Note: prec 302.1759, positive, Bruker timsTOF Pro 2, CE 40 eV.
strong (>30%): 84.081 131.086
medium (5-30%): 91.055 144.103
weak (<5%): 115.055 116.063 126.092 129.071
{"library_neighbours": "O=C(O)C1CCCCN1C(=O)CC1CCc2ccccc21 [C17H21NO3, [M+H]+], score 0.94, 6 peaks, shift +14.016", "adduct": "[M+H]+", "formula": "C18H23NO3", "precursor_ion": "C18H24NO3+", "fragments": "144.103 C7H14NO2+; 131.086 C10H11+; 84.081 C5H10N+", "groups": "carboxylic acid, amide, benzene ring, piperidine", "smiles": "O=C(O)CC1CCCCN1C(=O)Cc1ccc2c(c1)CCC2"}
